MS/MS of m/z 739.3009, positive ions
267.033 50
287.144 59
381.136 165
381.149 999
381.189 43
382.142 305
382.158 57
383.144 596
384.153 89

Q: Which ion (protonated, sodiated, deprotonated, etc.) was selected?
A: [2M+Na]+
Q: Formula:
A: C19H23ClN4O
Q: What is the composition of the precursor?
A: C38H46Cl2N8NaO2+
Q: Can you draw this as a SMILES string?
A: Cc1nc(N2CC3CC(NC(=O)C4CC4(C)C)C3C2)c(Cl)cc1C#N
Q: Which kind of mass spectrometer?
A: Bruker timsTOF Pro 2
Q: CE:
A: 40 eV
Q: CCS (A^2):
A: 266.1
